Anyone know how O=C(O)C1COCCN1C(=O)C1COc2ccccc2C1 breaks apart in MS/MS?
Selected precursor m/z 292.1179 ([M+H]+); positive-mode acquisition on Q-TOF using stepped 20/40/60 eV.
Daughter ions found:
# DOMINANT (30-100%)
86.0611 [C4H8NO+],105.0712 [C8H9+],132.0666 [C5H10NO3+],133.0659 [C9H9O+]
# INTERMEDIATE (5-30%)
77.0400 [C6H5+],79.0554 [C6H7+],103.0553 [C8H7+],161.0606 [C10H9O2+],246.1130 [C14H16NO3+],292.1194 [C15H18NO5+]
# MINOR (0-5%)
91.0551 [C7H7+],115.0553 [C9H7+],274.1087 [C15H16NO4+]
CCS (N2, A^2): 163.3
